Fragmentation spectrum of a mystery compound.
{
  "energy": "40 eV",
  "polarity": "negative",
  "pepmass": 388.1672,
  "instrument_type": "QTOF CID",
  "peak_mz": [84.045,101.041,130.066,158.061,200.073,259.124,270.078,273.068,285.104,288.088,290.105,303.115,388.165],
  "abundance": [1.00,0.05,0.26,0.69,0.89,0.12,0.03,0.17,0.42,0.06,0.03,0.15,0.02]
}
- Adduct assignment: [M-H]-
- Mass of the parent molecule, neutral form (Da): 389.1739
- Precursor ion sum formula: C23H22N3O3-
- Annotate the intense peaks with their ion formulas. 303.115 C19H15N2O2-; 285.104 C19H13N2O-; 273.068 C17H9N2O2-; 259.124 C18H15N2-; 200.073 C12H10NO2-; 158.061 C10H8NO-; 130.066 C9H8N-; 84.045 C4H6NO-
- Give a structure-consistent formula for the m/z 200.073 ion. C12H10NO2-
- For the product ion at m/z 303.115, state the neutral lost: C4H7NO
- From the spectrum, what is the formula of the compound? C23H23N3O3
- Hydrogen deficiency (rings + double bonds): 14
- Annotated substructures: amide; lactam; benzene ring; pyridine
- Structure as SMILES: Cn1cc(C(=O)NC(CN2CCCC2=O)c2ccccc2)c2ccccc2c1=O
